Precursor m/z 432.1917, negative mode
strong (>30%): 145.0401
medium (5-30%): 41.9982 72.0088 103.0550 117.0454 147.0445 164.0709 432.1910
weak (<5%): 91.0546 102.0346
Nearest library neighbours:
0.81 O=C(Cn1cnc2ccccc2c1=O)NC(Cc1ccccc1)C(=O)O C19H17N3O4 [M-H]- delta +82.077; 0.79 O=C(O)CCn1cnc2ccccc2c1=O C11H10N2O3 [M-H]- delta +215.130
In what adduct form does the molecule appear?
[M-H]-
What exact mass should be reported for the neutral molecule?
433.2002
Which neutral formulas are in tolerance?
C17H31N5O6S (-1.2 ppm), C25H27N3O4 (-2.7 ppm), C13H24F5N9O2 (+3.8 ppm), C14H33Cl2N7O4 (+4.3 ppm); 66 CHNOPSFCl formulas within 5 ppm
Which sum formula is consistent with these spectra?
C25H27N3O4
Can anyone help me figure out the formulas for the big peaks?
147.0445 C9H7O2-, 145.0401 C8H5N2O-, 41.9982 CNO-
In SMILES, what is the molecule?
O=C(NC(Cc1ccccc1)C(=O)O)C1CCC(Cn2cnc3ccccc3c2=O)CC1
Instrument:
Orbitrap ID-X, MSn scans merged into one pseudo-MS2
Collision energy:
stepped or merged NCE 20/40/45/60
